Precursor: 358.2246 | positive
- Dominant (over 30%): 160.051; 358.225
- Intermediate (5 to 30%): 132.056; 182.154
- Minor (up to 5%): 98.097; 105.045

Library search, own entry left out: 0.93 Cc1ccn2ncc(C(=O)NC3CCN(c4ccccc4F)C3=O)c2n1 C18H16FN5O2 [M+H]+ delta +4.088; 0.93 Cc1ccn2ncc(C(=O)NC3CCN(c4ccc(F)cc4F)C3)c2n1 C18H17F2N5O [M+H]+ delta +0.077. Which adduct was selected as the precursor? [M+H]+. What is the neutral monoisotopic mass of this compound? 357.2165. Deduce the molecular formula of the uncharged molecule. C19H27N5O2. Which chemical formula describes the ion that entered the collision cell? C19H28N5O2+. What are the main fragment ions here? 182.154 C11H20NO+; 160.051 C8H6N3O+; 132.056 C7H6N3+. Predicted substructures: amide; tertiary amine; piperidine; pyrazole; pyrimidine. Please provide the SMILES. Cc1ccn2ncc(C(=O)NCC3CCN(C4CCOCC4)CC3)c2n1. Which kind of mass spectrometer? Bruker timsTOF Pro 2. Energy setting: stepped 20/40/60 eV. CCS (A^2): 189.7.
